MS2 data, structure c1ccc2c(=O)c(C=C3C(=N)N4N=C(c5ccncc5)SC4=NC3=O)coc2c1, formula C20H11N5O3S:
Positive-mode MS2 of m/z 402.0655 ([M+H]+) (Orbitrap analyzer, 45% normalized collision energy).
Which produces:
30-100%:
123.014; 222.078; 224.034
5-30%:
105.045; 179.039; 196.039; 282.045; 342.099; 402.066
0-5%:
79.042; 137.017
